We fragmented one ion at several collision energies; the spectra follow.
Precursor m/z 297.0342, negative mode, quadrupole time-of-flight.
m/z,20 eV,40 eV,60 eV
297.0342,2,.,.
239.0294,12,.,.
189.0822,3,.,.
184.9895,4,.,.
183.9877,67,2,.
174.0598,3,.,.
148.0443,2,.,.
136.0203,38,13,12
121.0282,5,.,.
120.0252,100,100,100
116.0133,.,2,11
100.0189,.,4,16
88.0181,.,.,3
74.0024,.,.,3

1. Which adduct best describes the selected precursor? [M-H]-
2. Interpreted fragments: 239.0294 C10H8FN2O2S-; 183.9877 C7H3FNO2S-; 120.0252 C7H3FN-; 100.0189 C7H2N-
3. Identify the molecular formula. C12H11FN2O4S
4. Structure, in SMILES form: O=S(=O)(c1cccc(F)c1C#N)N(CC=C)CC(=O)O
